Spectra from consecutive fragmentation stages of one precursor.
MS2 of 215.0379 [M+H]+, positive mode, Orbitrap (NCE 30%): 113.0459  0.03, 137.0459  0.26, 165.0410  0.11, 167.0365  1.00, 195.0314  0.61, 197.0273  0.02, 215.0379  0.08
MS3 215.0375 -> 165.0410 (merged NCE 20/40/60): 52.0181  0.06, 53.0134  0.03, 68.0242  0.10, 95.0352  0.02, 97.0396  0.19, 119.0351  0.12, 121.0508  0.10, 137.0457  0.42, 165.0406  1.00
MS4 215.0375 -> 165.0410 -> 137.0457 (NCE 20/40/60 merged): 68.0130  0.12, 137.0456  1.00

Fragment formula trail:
C7H5F2N4O2+ -(CF2)-> C6H5N4O2+ -(CO)-> C5H5N4O+
formula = C7H4F2N4O2
smiles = O=C(O)c1cnc2ncnn2c1C(F)F
